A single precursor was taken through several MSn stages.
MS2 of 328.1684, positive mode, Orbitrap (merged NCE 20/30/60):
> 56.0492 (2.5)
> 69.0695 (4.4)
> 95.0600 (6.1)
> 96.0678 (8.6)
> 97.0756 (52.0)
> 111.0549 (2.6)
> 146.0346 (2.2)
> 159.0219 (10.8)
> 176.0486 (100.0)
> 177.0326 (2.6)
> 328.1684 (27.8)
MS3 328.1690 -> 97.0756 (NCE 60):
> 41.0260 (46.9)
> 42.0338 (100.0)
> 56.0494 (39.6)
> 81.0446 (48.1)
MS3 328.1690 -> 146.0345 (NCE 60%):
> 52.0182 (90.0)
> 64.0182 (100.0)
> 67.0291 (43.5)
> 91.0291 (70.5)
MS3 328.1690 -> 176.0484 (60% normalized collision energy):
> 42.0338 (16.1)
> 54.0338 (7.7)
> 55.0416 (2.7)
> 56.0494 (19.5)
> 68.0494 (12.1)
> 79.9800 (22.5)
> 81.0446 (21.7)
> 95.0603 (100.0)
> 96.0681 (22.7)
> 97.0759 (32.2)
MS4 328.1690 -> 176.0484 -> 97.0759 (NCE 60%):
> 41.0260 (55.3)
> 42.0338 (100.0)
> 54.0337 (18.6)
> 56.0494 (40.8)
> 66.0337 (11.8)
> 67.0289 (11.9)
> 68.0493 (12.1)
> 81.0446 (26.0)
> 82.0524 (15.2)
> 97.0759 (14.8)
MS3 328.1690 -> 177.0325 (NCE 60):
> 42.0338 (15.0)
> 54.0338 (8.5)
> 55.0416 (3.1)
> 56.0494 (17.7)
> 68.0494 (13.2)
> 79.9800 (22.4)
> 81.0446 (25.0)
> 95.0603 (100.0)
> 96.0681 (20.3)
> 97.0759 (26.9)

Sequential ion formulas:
C15H26N3O3S+ -(C10H17NO3S)-> C5H9N2+
C15H26N3O3S+ -(C10H16O)-> C5H10N3O2S+ -(HNO2S)-> C5H9N2+
{"adduct": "[M+H]+", "formula": "C15H25N3O3S", "smiles": "Cc1nn(C)cc1S(=O)(=O)NC(=O)CC1CCC(C)(C)CC1"}
